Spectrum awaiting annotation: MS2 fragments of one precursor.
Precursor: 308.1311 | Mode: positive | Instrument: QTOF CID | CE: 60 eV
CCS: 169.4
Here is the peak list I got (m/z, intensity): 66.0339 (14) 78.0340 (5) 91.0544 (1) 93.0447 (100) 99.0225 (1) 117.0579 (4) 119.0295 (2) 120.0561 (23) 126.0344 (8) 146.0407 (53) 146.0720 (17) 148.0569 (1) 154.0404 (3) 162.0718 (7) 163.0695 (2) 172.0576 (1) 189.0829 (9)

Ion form [M+H]+; neutral M computed as 308.1311 - 1.0073 = 307.1238.
Entry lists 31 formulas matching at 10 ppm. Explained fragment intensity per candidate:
C17H14FN5 +1.6 ppm, 99%
C10H22N5O2PS +2.1 ppm, 86%
C14H15F2N5O -2.1 ppm, 99%
C16H19ClFN3 -4.3 ppm, 98%
C14H18FN5S -9.3 ppm, 99%
Tie-break: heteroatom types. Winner C17H14FN5 (+1.6 ppm, RDBE 13); runner-up C14H15F2N5O needs more element kinds.
Main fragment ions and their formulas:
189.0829 C11H10FN2+, loss of C6H5N3
146.0720 C8H8N3+, loss of C9H7FN2
146.0407 C9H5FN+, loss of C8H10N4
126.0344 C9H4N+, loss of C8H11FN4
120.0561 C6H6N3+, loss of C11H9FN2
Proposed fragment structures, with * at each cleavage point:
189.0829 *C(C)Nc1ccc2ccc(F)cc2n1
146.0720 *C(C)c1nnc2ccccn12
146.0407 *c1ccc2ccc(F)cc2n1
126.0344 *c1ccc2ccc(*)nc2c1
What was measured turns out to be CC(Nc1ccc2ccc(F)cc2n1)c1nnc2ccccn12, i.e. C17H14FN5.
